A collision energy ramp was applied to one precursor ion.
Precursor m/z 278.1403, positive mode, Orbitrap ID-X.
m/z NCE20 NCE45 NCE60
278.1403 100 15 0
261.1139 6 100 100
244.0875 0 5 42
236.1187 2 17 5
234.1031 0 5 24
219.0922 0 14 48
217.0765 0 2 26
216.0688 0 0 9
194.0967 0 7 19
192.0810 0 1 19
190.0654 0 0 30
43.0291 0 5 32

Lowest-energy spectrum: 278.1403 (C16H16N5+) on top. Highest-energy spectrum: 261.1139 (C16H13N4+) on top.
1. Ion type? [M+H]+
2. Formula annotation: C16H15N5
3. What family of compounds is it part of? Indoles
4. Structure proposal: N=C(N)c1ccc(-c2cc3ccc(C(=N)N)cc3[nH]2)cc1
5. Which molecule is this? dapi
